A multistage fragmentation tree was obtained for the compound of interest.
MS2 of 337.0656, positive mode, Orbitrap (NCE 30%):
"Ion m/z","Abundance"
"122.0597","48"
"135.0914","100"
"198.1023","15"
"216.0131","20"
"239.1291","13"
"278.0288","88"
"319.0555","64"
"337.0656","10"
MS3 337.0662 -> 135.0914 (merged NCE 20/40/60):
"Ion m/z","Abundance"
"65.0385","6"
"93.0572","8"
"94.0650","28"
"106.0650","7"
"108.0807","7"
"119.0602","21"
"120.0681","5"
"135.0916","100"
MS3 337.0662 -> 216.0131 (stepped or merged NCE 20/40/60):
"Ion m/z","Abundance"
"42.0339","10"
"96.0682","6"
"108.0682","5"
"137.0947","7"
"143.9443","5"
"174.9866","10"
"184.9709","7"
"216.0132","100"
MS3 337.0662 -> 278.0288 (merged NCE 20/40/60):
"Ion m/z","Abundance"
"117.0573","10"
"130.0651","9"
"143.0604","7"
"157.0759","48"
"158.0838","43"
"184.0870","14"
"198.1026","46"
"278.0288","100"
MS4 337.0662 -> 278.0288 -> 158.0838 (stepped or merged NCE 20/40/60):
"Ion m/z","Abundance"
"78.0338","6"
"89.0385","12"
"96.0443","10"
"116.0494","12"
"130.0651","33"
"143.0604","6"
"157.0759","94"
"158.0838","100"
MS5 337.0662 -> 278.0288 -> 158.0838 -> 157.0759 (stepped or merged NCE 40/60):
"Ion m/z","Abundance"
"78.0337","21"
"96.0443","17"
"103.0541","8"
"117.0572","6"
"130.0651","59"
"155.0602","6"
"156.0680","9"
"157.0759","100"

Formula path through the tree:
C14H18BrN4O+ -(C6H7BrN2O)-> C8H11N2+
C14H18BrN4O+ -(C7H7NO)-> C7H11BrN3+
{"adduct": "[M+H]+", "formula": "C14H17BrN4O", "smiles": "C(C(O)c1cccnc1)N(C)c1nc(C)nc(C)c1Br"}
